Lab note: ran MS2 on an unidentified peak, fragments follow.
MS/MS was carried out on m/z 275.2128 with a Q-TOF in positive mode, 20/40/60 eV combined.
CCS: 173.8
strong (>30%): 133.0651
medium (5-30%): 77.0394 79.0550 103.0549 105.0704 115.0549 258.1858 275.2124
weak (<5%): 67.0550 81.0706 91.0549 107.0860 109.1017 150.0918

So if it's [M+H]+, the molecule itself is 275.2128 - 1.0073 = 274.2055 Da.
10 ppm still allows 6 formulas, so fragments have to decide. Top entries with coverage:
C14H27FN2O2 -0.5 ppm, 10%
C15H31O2P -2.3 ppm, 4%
C17H26N2O +3.7 ppm, 100%
C10H23FN8 +9.3 ppm, 20%
Best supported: C17H26N2O, mass error +3.7 ppm, RDBE 6.
Interpreting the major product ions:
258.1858 C17H24NO+, loss of ammonia (H3N)
133.0651 C9H9O+, loss of C8H18N2
105.0704 C8H9+, loss of C9H18N2O
79.0550 C6H7+, loss of C11H20N2O
77.0394 C6H5+, loss of C11H22N2O; phenyl
The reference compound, CCc1ccccc1C(=O)NCC1CCC(CN)CC1, has the formula C17H26N2O.
Isomeric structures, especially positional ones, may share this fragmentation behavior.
